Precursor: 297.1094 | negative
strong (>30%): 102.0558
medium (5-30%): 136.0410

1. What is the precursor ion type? [M-H]-
2. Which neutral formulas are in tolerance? C13H18N2O6 (+0.6 ppm), C10H19FN2O7 (-3.2 ppm), C14H19FN2O2S (+5.2 ppm); 38 CHNOPSFCl formulas within 10 ppm
3. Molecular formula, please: C13H18N2O6
4. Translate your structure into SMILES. c1(C(=O)OC)cc(CNC(=O)N(C)CCC(=O)O)oc1C
5. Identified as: 3-[({[4-(methoxycarbonyl)-5-methylfuran-2-yl]methyl}carbamoyl)(methyl)amino]propanoic acid
6. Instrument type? Bruker timsTOF Pro 2
7. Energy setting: stepped 20/40/60 eV
8. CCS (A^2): 235.4
